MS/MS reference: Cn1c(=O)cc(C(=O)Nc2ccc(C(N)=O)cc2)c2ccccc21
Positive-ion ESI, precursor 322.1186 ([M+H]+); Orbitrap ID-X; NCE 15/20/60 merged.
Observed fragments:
strong (>30%): 158.0597 305.0921
medium (5-30%): 89.0382 121.0280 130.0648 186.0548 322.1182
weak (<5%): 79.0539 91.0538 111.0436 120.0440 121.0391
